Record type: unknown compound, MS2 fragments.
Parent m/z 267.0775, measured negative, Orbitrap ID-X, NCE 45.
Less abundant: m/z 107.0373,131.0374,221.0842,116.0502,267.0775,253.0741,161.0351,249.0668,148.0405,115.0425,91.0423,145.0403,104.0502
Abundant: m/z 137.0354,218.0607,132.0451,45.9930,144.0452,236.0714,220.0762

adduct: [M-H]-
formula: C15H12N2O3
groups: ketone; aniline nitrogen; nitro; benzene ring
smiles: O=C(C=CNc1cccc([N+](=O)[O-])c1)c1ccccc1
